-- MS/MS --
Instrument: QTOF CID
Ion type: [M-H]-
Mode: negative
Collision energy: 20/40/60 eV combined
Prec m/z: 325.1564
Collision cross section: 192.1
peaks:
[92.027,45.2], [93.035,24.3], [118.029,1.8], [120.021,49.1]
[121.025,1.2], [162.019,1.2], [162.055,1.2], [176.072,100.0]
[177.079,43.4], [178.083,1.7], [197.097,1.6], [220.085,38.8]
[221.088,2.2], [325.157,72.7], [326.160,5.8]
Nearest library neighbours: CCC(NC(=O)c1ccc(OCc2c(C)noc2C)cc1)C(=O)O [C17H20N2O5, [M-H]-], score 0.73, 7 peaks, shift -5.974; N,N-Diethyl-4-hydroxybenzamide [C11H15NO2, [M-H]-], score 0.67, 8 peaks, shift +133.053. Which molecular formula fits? C19H22N2O3. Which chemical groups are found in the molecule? amide; benzene ring. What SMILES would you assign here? CC(Oc1ccc(C(=O)NC(C)(C)C(N)=O)cc1)c1ccccc1. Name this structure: 2-methyl-2-{[4-(1-phenylethoxy)phenyl]formamido}propanamide.
